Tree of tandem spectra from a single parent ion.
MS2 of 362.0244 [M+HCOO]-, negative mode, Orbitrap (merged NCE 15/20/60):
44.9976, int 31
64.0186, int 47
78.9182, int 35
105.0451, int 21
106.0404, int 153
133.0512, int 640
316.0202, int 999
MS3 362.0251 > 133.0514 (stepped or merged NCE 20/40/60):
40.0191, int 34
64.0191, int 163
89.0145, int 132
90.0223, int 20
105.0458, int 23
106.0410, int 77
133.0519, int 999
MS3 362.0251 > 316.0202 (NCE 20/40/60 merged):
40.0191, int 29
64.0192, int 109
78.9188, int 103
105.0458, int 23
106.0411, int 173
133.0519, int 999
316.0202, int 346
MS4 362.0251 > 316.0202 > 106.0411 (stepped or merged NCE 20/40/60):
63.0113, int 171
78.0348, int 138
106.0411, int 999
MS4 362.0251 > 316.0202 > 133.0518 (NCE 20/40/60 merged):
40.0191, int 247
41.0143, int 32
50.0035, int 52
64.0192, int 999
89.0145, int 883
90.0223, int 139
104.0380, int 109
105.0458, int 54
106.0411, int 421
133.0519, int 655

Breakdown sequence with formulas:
C14H13BrN5O2- -(C8H8BrNO2)-> C6H5N4-
C14H13BrN5O2- -(CH2O2)-> C13H11BrN5- -(C7H6BrN)-> C6H5N4-
{"formula": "C13H12BrN5", "smiles": "c1(NCc2ccc(Br)cc2)ccc2nnc(C)n2n1"}
